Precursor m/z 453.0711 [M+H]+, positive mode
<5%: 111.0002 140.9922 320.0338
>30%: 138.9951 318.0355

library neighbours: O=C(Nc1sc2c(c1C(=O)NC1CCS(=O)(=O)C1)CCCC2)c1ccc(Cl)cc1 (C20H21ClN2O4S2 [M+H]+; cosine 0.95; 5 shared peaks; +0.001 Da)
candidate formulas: C20H21ClN2O4S2 (+1.5 ppm), C13H18F2O15 (+5.4 ppm), C10H16F4N8O4S2 (-7.5 ppm), C22H19Cl2FO5 (+9.9 ppm); 411 CHNOPSFCl formulas within 10 ppm
formula: C20H21ClN2O4S2
fragments: 318.0355 C16H13ClNO2S+, 138.9951 C7H4ClO+
smiles: O=C(Nc1sc2c(c1C(=O)NC1CCS(=O)(=O)C1)CCCC2)c1ccccc1Cl
instrument: Bruker timsTOF Pro 2
collision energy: 40 eV
ccs: 205.9
